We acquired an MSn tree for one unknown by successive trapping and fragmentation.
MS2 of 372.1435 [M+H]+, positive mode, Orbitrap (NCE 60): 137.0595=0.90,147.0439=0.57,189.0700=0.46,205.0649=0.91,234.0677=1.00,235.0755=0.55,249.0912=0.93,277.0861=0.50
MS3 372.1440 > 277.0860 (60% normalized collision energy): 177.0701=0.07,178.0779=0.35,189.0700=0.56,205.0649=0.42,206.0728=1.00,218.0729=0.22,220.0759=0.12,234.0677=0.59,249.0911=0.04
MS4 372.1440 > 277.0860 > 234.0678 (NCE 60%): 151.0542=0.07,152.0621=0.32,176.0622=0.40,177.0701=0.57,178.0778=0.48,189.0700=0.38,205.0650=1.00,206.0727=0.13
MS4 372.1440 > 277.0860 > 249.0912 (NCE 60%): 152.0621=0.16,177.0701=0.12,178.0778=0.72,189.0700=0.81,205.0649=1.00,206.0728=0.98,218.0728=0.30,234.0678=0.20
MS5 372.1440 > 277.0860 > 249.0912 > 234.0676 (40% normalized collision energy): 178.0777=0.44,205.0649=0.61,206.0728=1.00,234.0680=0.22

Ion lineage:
C20H22NO6+ -(C2H9NO3)-> C18H13O3+ -(C2H3O)-> C16H10O2+
C20H22NO6+ -(C2H9NO3)-> C18H13O3+ -(CO)-> C17H13O2+ -(CH3)-> C16H10O2+
- Formula: C20H21NO6
- Identify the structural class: Organoheterocyclic compounds > Tetrahydroisoquinolines
- Natural-product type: Alkaloids / Tyrosine alkaloids / Isoquinoline alkaloids
- Which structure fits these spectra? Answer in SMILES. COc1cc2c(cc1O)C1(Cc3ccc4c(c3C1O)OCO4)[N+](C)([O-])CC2
- Compound: Fumaritine N-oxide
- Name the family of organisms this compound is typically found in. Papaveraceae
